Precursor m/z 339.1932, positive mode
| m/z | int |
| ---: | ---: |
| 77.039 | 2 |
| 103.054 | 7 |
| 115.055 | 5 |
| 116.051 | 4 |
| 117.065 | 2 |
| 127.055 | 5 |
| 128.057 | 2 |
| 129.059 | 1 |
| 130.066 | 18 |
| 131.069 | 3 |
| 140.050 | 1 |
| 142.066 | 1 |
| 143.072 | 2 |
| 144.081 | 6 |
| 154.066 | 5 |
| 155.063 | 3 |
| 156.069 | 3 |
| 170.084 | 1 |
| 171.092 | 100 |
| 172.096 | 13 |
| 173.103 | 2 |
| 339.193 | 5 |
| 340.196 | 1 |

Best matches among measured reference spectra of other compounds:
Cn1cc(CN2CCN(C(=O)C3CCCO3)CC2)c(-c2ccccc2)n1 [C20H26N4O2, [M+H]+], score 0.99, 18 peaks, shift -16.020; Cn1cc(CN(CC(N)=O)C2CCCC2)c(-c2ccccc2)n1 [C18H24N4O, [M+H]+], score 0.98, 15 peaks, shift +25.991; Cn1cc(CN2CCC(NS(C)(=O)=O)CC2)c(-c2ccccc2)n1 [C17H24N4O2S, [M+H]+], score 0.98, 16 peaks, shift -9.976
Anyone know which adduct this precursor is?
[M+H]+
Formulas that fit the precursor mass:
C20H25F3O (+0.5 ppm), C18H22N6O (+1.2 ppm), C10H23F5N6O (+1.7 ppm), C22H26O3 (-6.7 ppm), C15H32ClN2O2P (-9.1 ppm); 36 CHNOPSFCl formulas within 10 ppm
Provide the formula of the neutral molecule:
C18H22N6O
Formula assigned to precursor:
C18H23N6O+
Loss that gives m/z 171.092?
C7H12N4O
Are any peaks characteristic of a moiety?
77.039 = phenyl
SMILES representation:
COC1CN(Cc2cn(C)nc2-c2ccccc2)CC1c1c[nH]nn1
Which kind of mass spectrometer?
Bruker timsTOF Pro 2
CE:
stepped 20/40/60 eV
CCS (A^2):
178.2
